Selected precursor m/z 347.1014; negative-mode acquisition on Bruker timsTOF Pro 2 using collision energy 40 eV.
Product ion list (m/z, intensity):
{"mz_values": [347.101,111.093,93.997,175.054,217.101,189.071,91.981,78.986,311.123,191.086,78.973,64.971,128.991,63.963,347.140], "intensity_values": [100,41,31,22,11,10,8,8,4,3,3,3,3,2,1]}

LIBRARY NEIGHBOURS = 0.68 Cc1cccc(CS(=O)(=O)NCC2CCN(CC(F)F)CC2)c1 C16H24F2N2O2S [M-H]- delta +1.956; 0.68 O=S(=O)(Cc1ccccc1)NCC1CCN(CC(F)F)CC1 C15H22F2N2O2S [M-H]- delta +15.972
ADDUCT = [M-H]-
FORMULA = C15H22ClFN2O2S
FRAGMENTS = 189.071 C7H13N2O2S-, 175.054 C6H11N2O2S-, 111.093 C6H11N2-, 93.997 CH4NO2S-, 91.981 CH2NO2S-
GROUPS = tertiary amine, sulfonamide, benzene ring, piperidine, aryl fluoride, aryl chloride
SMILES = CC(c1ccc(F)c(Cl)c1)N1CCC(CNS(C)(=O)=O)CC1
